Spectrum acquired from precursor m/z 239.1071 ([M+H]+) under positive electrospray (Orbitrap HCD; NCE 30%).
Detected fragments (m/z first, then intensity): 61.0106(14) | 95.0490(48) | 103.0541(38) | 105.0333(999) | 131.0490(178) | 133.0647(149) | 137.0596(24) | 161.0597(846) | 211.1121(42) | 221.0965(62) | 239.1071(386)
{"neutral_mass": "238.0994", "fragments": "161.0597 C10H9O2+; 131.0490 C9H7O+; 105.0333 C7H5O+", "neutral_losses": "C6H6 (benzene) to 161.0597", "formula": "C16H14O2", "rdbe": "10", "smiles": "COc1ccc(C=CC(=O)c2ccccc2)cc1", "name": "4-Methoxychalcone", "reported_from": "Ficus lyrata"}
